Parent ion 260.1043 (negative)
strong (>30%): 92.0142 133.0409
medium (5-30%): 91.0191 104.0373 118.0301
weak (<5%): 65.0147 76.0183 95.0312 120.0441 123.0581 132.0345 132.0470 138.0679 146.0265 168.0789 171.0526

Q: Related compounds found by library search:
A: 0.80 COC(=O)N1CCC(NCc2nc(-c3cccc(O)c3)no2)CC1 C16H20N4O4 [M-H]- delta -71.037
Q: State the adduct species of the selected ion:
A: [M-H]-
Q: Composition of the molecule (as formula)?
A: C13H15N3O3
Q: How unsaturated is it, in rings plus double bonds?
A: 8
Q: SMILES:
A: Oc1cccc(-c2noc(CNC3CCOC3)n2)c1
Q: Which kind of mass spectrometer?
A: Bruker timsTOF Pro 2
Q: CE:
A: 60 eV
Q: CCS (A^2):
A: 164.2
